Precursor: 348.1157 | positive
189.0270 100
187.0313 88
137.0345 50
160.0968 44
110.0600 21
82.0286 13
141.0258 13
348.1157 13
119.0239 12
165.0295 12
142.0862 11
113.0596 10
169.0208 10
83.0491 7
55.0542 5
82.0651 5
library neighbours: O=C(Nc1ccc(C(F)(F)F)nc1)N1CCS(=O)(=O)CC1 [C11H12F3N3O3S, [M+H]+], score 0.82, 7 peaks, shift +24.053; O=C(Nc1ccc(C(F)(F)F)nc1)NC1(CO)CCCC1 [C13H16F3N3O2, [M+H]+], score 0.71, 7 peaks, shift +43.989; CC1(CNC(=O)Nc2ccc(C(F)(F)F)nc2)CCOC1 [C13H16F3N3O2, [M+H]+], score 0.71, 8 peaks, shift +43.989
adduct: [M+H]+
formula: C14H16F3N3O4
fragments: 189.0270 C7H4F3N2O+, 160.0968 C7H14NO3+, 137.0345 C6H5N2O2+
smiles: COCC1(C(=O)O)CCN(C(=O)Nc2ccc(C(F)(F)F)nc2)C1
instrument: Orbitrap ID-X, MSn scans merged into one pseudo-MS2
collision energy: stepped or merged NCE 20/30/40/60
